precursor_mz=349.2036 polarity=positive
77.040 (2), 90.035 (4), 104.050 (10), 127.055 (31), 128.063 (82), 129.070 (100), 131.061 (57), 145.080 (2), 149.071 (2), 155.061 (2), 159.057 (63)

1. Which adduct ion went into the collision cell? [M+H]+
2. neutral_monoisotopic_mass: 348.1950
3. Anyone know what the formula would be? C21H24N4O
4. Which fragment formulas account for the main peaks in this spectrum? 159.057 C9H7N2O+, 131.061 C8H7N2+, 129.070 C10H9+, 128.063 C10H8+, 127.055 C10H7+
5. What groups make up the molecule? amide, tertiary amine, benzene ring, imidazole
6. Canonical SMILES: Cc1nc2c(C(=O)NCC3(N(C)C)Cc4ccccc4C3)cccc2[nH]1
7. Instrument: Bruker timsTOF Pro 2
8. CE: 60 eV
